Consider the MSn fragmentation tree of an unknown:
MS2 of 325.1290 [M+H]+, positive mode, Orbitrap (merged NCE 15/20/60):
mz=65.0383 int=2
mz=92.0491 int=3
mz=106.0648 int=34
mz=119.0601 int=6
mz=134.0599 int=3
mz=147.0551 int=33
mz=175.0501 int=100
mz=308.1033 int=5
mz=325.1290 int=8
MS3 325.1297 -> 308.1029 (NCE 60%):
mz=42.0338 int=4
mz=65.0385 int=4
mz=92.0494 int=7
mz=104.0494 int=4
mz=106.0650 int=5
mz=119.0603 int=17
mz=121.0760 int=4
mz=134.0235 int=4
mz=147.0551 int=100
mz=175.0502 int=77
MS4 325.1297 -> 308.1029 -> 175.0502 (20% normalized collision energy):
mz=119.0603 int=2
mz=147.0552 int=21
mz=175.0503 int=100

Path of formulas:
C17H17N4O3+ -(H3N)-> C17H14N3O3+ -(C8H7NO)-> C9H7N2O2+
FORMULA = C17H16N4O3
SMILES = Cn1cc(C(=O)NCc2ccc(C(N)=O)cc2)c(-c2ccoc2)n1
